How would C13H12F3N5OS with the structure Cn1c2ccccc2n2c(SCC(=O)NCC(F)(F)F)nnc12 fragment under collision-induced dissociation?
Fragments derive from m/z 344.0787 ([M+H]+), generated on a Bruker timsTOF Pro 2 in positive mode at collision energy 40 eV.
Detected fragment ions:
mzs <- c(119.0607, 131.0610, 146.0720, 175.0329, 177.0302, 203.0392, 204.0469, 245.0492)
intensities <- c(107, 127, 406, 999, 68, 56, 393, 74)
CCS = 172.2
